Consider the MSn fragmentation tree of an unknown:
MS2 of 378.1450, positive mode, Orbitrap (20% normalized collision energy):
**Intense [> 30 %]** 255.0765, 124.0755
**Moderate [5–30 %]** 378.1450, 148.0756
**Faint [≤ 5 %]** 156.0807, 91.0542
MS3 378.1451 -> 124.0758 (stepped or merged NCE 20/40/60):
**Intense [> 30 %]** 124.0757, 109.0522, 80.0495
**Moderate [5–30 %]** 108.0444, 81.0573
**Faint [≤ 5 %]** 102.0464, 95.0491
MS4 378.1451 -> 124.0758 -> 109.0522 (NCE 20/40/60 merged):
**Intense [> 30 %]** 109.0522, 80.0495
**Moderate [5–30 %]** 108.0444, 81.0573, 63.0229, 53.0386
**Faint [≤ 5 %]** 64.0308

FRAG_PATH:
C21H20N3O4+ -(C14H10N2O3)-> C7H10NO+ -(CH3)-> C6H7NO+
adduct	[M+H]+
formula	C21H19N3O4
class	Amino acids, peptides, and analogues
smiles	CN1C(=O)C(NC(=O)c2cc(Cc3ccccc3)on2)COc2ccccc21
